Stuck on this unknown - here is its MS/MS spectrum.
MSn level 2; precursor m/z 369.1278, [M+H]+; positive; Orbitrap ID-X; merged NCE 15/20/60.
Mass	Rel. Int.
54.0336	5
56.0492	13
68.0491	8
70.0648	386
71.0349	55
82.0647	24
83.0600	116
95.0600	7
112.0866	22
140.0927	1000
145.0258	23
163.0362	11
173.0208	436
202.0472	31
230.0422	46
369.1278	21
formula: C15H15F3N6O2
smiles: c1cc(C(F)(F)F)ccc1C(=O)NCC(=O)N1CCCC1c1nn[nH]n1
